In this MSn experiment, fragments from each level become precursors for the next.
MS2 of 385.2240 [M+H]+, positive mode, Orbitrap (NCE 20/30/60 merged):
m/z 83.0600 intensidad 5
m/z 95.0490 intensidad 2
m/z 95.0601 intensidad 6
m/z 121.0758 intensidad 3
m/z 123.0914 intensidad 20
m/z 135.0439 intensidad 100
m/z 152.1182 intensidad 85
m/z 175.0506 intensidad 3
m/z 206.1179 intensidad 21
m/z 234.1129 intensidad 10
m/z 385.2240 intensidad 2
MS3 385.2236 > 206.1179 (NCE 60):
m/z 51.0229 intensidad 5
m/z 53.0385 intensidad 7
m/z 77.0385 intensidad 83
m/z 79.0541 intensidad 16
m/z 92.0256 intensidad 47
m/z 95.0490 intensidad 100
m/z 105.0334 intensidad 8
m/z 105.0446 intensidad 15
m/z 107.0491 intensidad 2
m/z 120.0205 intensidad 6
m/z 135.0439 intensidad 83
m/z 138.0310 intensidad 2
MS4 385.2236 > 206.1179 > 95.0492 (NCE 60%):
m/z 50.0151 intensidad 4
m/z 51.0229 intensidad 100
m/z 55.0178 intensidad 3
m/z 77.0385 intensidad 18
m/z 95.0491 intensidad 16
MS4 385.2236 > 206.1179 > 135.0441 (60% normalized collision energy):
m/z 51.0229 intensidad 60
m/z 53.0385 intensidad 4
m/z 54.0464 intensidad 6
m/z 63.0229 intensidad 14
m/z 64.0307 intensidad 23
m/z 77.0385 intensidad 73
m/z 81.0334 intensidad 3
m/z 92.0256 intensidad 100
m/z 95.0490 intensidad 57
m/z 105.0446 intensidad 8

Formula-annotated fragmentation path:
C21H29N4O3+ -(C9H13N3O)-> C12H16NO2+ -(C6H9NO)-> C6H7O+
C21H29N4O3+ -(C9H13N3O)-> C12H16NO2+ -(C4H9N)-> C8H7O2+
{"formula": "C21H28N4O3", "smiles": "COc1ccccc1C(=O)NC(C(=O)N1CCC(c2nccn2C)C1)C(C)C"}
